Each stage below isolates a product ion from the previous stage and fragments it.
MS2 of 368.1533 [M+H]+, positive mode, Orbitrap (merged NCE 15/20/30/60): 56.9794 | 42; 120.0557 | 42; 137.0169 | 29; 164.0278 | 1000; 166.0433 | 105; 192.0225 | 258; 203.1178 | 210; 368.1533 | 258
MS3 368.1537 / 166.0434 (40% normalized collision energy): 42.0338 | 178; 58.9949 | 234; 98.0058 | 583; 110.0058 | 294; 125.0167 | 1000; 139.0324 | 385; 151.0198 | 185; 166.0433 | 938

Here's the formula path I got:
C19H22N5OS+, minus C12H14N2O gives C7H8N3S+
formula	C19H21N5OS
smiles	c1ccccc1C1CN(C(=O)c2cnc(-c3cnn(C)c3)s2)CC1CN
name	1-[(3R,4R)-1-[2-(1-methyl-1H-pyrazol-4-yl)-1,3-thiazole-5-carbonyl]-4-phenylpyrrolidin-3-yl]methanamine
